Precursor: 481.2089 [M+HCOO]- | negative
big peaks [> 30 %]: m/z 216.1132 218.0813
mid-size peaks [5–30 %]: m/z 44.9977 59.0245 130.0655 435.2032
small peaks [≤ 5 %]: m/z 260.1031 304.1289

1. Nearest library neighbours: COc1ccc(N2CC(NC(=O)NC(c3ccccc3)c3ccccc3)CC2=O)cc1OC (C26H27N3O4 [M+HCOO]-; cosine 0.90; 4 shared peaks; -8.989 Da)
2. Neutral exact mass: 436.2111
3. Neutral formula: C24H28N4O4
4. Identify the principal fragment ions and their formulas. 435.2032 C24H27N4O4-; 218.0813 C12H12NO3-; 216.1132 C12H14N3O-; 59.0245 CH3N2O-
5. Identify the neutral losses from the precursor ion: CH2O2 (formic acid from the adduct) to 435.2032
6. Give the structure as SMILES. COc1ccc(N2CC(NC(=O)NCCn3c(C)cc4ccccc43)CC2=O)cc1OC
7. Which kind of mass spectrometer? Orbitrap ID-X
8. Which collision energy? 20% (normalized)
